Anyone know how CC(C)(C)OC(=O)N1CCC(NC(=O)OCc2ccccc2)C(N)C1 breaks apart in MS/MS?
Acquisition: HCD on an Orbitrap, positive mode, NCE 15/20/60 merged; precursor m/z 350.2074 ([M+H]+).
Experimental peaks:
mz,intensity
57.070,2
91.054,100
250.155,17
294.145,72
350.205,7
